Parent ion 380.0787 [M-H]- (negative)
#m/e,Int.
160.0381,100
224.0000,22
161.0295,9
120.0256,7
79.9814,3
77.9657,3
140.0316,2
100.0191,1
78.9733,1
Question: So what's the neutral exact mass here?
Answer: 381.0858
Question: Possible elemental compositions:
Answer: C15H18F3NO5S (+0.5 ppm), C10H13F6N5O4 (-3.1 ppm), C19H8FN9 (-7.1 ppm); 150 CHNOPSFCl formulas within 10 ppm
Question: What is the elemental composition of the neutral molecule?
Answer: C15H18F3NO5S
Question: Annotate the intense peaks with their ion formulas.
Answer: 79.9814 H2NO2S-
Question: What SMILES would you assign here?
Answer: O=C(O)C(CNS(=O)(=O)c1cccc(C(F)(F)F)c1)C1CCOCC1
Question: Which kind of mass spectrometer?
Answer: Bruker timsTOF Pro 2
Question: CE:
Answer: 60 eV
Question: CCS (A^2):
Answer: 180.9
